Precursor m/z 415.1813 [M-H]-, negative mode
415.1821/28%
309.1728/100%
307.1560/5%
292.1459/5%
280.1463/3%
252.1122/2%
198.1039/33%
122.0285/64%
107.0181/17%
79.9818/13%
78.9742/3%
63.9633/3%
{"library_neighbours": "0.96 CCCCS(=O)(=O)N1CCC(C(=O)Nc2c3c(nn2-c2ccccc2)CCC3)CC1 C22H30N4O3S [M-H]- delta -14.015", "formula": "C21H28N4O3S", "smiles": "CCCS(=O)(=O)N1CCC(C(=O)Nc2c3c(nn2-c2ccccc2)CCC3)CC1", "instrument": "Bruker timsTOF Pro 2", "collision_energy": "40 eV", "ccs": "201.1"}
